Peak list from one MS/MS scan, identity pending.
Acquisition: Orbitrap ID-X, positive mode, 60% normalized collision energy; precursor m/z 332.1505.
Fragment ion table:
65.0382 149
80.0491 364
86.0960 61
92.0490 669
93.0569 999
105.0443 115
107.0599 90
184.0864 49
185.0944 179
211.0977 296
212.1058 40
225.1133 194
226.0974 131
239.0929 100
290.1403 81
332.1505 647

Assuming [M+H]+, subtracting the adduct gives 332.1505 - 1.0073 = 331.1432 Da for the neutral.
22 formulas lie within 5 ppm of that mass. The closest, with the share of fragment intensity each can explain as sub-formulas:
C19H17N5O -0.3 ppm, 100%
C11H19ClFN9 -1.1 ppm, 99%
C11H21N7O3S +1.7 ppm, 95%
C16H18FN5O2 -3.7 ppm, 100%
Parsimony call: C19H17N5O (-0.3 ppm, RDBE 14) beats C16H18FN5O2, which covers the fragments equally but needs more heteroatom kinds.
With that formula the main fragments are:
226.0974 C13H12N3O+, loss of C6H6N2
225.1133 C13H13N4+, loss of C6H5NO
211.0977 C12H11N4+, loss of C7H7NO
185.0944 C11H11N3+, loss of C8H7N2O
93.0569 C6H7N+, loss of C13H11N4O
92.0490 C6H6N+, loss of C13H12N4O
80.0491 C5H6N+, loss of C14H12N4O
The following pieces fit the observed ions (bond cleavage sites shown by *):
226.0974 *C(=O)CCc1c(*)nc(-c2cccnc2)nc1C
185.0944 *Cc1c(*)nc(-c2cccnc2)nc1C
93.0569 *Cc1ccncc1
92.0490 *Cc1ccncc1
Structure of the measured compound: 4-METHYL-2-(PYRIDIN-3-YL)-8-[(PYRIDIN-4-YL)METHYL]-5H,6H,7H,8H-PYRIDO[2,3-D]PYRIMIDIN-7-ONE, C19H17N5O, c1(-c2cccnc2)nc(C)c2c(n1)N(Cc1ccncc1)C(=O)CC2.
